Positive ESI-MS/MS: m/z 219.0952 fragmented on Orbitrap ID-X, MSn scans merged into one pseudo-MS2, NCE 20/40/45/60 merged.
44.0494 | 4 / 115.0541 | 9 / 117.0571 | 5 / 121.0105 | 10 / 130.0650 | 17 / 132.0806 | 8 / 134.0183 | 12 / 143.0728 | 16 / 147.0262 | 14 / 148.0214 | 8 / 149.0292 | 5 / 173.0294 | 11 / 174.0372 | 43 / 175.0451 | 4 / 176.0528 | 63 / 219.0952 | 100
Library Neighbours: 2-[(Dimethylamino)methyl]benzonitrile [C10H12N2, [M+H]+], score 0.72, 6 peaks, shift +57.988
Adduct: [M+H]+
Neutral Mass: 218.0878
Formula: C12H14N2S
Fragments: 176.0528 C10H10NS+; 174.0372 C10H8NS+; 173.0294 C10H7NS+; 149.0292 C8H7NS+; 148.0214 C8H6NS+; 147.0262 C9H7S+; 134.0183 C8H6S+; 44.0494 C2H6N+
Groups: secondary amine, aniline nitrogen, benzene ring, piperazine, thiophene
Smiles: c1cc(N2CCNCC2)c2ccsc2c1
Name: 1-(Benzo[b]thiophen-4-yl)piperazine
